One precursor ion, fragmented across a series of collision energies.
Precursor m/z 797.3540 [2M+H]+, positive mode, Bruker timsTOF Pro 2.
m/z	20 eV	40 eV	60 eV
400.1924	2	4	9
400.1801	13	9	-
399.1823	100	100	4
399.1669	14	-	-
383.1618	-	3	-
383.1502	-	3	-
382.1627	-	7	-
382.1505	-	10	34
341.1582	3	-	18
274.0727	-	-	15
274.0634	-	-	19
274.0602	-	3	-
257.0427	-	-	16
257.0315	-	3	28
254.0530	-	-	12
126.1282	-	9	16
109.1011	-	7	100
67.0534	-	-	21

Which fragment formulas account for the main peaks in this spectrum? 254.0530 C11H7F3N3O+; 126.1282 C8H16N+; 109.1011 C8H13+; 67.0534 C5H7+
Based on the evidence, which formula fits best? C19H22F4N4O
Structure, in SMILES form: CC1(CN)CCC(NC(=O)c2cnn(-c3ccccc3F)c2C(F)(F)F)CC1
Name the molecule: N-[4-(aminomethyl)-4-methylcyclohexyl]-1-(2-fluorophenyl)-5-(trifluoromethyl)-1H-pyrazole-4-carboxamide
